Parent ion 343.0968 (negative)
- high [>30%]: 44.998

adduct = [M+HCOO]-
candidate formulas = C13H18N2O4S (-0.4 ppm), C12H20ClFO5 (+0.9 ppm), C8H19ClN6O2S (+2.4 ppm); 19 CHNOPSFCl formulas within 5 ppm
formula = C13H18N2O4S
smiles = CN(C)S(=O)(=O)c1ccc(C(=O)N2CC(CO)C2)cc1
instrument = Orbitrap ID-X
collision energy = stepped or merged NCE 15/20/60
